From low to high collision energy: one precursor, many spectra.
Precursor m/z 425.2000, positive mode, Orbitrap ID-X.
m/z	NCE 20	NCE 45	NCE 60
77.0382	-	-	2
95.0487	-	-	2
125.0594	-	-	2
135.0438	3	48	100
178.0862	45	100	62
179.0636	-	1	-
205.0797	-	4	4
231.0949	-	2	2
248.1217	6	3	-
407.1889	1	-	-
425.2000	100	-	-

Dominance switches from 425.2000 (C23H29N4O2S+) to 135.0438 (C8H7O2+) across the collision energy range.
ADDUCT: [M+H]+
FORMULA: C23H28N4O2S
SMILES: COc1ccc(C(=O)NCCN2CCN(c3nc4c(C)c(C)ccc4s3)CC2)cc1
